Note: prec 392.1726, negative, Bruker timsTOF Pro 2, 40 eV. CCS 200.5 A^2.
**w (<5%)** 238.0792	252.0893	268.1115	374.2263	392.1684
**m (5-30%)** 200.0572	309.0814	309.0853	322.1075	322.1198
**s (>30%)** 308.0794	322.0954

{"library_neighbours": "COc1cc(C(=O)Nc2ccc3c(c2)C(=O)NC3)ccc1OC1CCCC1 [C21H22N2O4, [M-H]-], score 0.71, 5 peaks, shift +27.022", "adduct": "[M-H]-", "candidate_formulas": "C19H25F2N5S (0.0 ppm), C15H30F3NO5S (+0.5 ppm), C21H23N5O3 (-0.5 ppm), C20H27NO7 (+2.9 ppm), C16H29FN3O5P (-7.7 ppm); 84 CHNOPSFCl formulas within 10 ppm", "formula": "C21H23N5O3", "fragments": "322.0954 C16H12N5O3-; 308.0794 C15H10N5O3-; 200.0572 C9H6N5O-", "smiles": "COc1ccc(C(=O)Nc2ccnn2-c2ccc(C)nn2)cc1OC1CCCC1"}
